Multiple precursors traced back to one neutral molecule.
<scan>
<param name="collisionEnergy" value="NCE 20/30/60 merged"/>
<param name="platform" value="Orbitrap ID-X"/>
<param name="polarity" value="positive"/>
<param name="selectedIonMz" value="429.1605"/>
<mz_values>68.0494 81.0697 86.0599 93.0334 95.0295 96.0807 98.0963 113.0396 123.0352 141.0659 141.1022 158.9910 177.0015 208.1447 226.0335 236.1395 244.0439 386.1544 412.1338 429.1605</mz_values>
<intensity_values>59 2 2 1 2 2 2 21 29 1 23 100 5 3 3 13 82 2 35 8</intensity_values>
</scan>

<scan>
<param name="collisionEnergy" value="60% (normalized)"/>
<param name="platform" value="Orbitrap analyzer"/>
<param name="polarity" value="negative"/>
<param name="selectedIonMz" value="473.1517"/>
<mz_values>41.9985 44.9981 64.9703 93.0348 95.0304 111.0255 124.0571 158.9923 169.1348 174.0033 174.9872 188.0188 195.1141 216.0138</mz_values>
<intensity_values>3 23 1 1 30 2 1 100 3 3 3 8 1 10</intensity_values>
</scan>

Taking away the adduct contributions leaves 428.1532 from 429.1605 as [M+H]+; 428.1535 from 473.1517 as [M+HCOO]-.
Neutral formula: C18H25FN4O5S
Which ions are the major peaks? from the [M+HCOO]- precursor, 216.0138 C8H7FNO3S-, 188.0188 C7H7FNO2S-, 169.1348 C9H17N2O-, 158.9923 C6H4FO2S-, 95.0304 C6H4F-
Translate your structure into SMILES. N1(C(N)=O)CCCC(CNC(=O)C2CC(O)CN2S(=O)(=O)c2ccc(F)cc2)C1
